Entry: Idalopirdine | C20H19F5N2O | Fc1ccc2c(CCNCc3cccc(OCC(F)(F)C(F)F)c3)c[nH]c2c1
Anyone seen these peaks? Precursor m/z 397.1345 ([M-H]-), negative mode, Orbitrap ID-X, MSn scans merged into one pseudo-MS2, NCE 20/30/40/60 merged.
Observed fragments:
**big peaks** 337.114 [C20H15F2N2O-] 377.126 [C20H17F4N2O-]
**mid-size peaks** 106.042 [C7H6O-] 107.050 [C7H7O-] 134.061 [C8H8NO-] 170.061 317.108 397.133 [C20H18F5N2O-]
